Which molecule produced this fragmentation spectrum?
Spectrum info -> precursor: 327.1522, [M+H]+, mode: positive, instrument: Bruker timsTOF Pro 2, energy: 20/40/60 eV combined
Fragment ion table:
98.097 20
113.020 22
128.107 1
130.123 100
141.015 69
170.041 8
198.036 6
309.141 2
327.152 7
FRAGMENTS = 198.036 C9H6F2NO2+; 170.041 C8H6F2NO+; 141.015 C7H3F2O+; 130.123 C7H16NO+; 113.020 C6H3F2+; 98.097 C6H12N+
FORMULA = C16H20F2N2O3
SMILES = C1(COC)CCCN(C(=O)CNC(=O)c2cc(F)cc(F)c2)C1
